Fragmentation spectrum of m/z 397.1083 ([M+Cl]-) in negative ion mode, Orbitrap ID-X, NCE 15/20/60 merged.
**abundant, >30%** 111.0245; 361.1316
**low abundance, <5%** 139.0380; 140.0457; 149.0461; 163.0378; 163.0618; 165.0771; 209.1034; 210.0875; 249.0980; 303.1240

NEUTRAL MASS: 362.1390
CANDIDATE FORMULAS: C10H27N4O6PS (0.0 ppm), C13H24F2O9 (+0.2 ppm), C17H19FN4O4 (-0.4 ppm); 51 CHNOPSFCl formulas within 5 ppm
FORMULA: C17H19FN4O4
GROUPS: amide; benzene ring; morpholine; aryl fluoride
SMILES: Cn1ncc(NC(=O)COc2ccc(F)cc2)c(N2CCOCC2)c1=O
